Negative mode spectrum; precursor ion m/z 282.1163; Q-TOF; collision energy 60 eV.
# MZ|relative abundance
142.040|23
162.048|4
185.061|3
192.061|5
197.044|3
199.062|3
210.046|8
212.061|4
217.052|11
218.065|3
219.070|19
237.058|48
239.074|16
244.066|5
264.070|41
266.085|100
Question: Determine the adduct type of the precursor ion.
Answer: [M-H]-
Question: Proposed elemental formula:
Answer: C15H14FN5
Question: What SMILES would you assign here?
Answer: CN(C)c1ccc(Nc2ncnc3c(F)cccc23)cn1
Question: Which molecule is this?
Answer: N5-(8-fluoroquinazolin-4-yl)-N2,N2-dimethylpyridine-2,5-diamine
